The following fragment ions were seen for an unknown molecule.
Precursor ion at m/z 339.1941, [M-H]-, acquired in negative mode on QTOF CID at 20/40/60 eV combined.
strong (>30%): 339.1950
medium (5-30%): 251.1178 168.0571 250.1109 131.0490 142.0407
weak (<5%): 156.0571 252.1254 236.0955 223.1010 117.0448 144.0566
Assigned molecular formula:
C18H24N6O
Give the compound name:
N-{[(2S,3S)-4-ethyl-3-(1-methyl-1H-pyrazol-5-yl)morpholin-2-yl]methyl}-1H-1,3-benzodiazol-2-amine
Which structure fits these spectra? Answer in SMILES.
CCN1CCOC(CNc2nc3ccccc3[nH]2)C1c1ccnn1C
